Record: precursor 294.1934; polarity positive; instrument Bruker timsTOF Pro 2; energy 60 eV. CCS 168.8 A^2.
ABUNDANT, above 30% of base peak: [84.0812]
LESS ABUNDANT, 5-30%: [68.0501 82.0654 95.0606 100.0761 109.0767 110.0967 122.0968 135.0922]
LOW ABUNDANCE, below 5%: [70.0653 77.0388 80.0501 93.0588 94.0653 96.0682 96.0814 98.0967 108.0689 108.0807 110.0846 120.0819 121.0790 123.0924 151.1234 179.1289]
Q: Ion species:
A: [M+H]+
Q: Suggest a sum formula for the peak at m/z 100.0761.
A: C5H10NO+
Q: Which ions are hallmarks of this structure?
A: 100.0761 = methylene-morpholinium, 84.0812 = tetrahydropyridinium (piperidine type)
Q: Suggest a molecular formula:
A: C14H23N5O2
Q: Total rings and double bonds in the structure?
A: 6
Q: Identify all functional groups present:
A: amide, tertiary amine, piperidine, morpholine
Q: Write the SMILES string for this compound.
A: Cn1cc(CN2CCCCC2C(=O)N2CCOCC2)nn1
Q: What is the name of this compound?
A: 4-{1-[(1-methyl-1H-1,2,3-triazol-4-yl)methyl]piperidine-2-carbonyl}morpholine
